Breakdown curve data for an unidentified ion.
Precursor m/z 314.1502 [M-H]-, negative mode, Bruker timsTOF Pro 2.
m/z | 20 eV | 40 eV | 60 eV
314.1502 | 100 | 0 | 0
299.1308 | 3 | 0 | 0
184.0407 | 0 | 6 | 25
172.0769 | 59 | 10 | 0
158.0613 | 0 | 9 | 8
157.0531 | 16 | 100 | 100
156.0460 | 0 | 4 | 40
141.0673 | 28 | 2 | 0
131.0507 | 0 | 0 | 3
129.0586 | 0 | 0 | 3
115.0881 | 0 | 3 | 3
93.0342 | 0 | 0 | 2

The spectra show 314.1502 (C17H20N3O3-) as the strongest signal at low energy, with 157.0531 (C10H7NO-) taking its place at high energy.
fragments	184.0407 C11H6NO2-, 172.0769 C11H10NO-, 157.0531 C10H7NO-, 156.0460 C10H6NO-, 141.0673 C6H9N2O2-
formula	C17H21N3O3
smiles	CCNC(=O)C(C)NC(=O)c1c[nH]cc1-c1ccccc1OC
name	N-ethyl-2-{[4-(2-methoxyphenyl)-1H-pyrrol-3-yl]formamido}propanamide
